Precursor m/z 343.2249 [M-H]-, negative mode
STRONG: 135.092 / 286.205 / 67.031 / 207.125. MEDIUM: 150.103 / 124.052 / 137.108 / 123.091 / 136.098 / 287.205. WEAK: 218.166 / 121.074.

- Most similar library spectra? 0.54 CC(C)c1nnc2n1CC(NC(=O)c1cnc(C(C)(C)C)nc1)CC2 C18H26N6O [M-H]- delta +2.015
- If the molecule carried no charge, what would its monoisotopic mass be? 344.2325
- Which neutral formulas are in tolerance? C18H36N2S2 (+0.5 ppm), C18H28N6O (-0.8 ppm), C17H32F4O2 (-4.8 ppm), C16H33N4O2P (-5.6 ppm), C18H33FN2OS (+7.0 ppm); 17 CHNOPSFCl formulas within 10 ppm
- Which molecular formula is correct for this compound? C18H28N6O
- Top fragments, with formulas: 286.205 C16H24N5-; 135.092 C8H11N2-; 67.031 C3H3N2-
- Propose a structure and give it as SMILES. C(=O)(NC)c1ccn(C2CCCN(Cc3c[nH]nc3C(C)(C)C)C2)n1
- Instrument: Bruker timsTOF Pro 2
- Which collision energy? 40 eV
- CCS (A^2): 178.1
